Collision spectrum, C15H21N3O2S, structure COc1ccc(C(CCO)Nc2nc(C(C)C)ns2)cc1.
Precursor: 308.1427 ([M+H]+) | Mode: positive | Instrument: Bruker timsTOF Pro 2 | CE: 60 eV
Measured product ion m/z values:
m/z = 77.0391 | y = 20.3
m/z = 79.0549 | y = 10.8
m/z = 91.0548 | y = 21.0
m/z = 103.0549 | y = 14.7
m/z = 105.0706 | y = 21.7
m/z = 120.0578 | y = 13.8
m/z = 121.0654 | y = 100.0
m/z = 135.0813 | y = 13.0
CCS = 171.0
